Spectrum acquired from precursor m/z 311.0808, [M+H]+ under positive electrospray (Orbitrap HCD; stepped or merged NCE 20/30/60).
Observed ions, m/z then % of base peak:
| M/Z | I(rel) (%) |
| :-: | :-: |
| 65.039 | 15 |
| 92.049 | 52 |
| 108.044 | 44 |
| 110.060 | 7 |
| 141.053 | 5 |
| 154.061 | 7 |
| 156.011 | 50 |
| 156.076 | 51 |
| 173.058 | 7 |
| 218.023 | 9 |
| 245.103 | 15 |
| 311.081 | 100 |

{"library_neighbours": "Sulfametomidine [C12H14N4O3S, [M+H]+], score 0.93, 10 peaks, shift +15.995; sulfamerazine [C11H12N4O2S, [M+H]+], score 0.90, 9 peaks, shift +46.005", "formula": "C12H14N4O4S", "fragments": "156.076 C6H10N3O2+, 156.011 C6H6NO2S+, 92.049 C6H6N+", "class": "Benzenoids > Benzene and substituted derivatives > Benzenesulfonamides", "smiles": "c1(OC)nc(NS(=O)(=O)c2ccc(N)cc2)cc(OC)n1", "name": "sulfadimethoxine"}
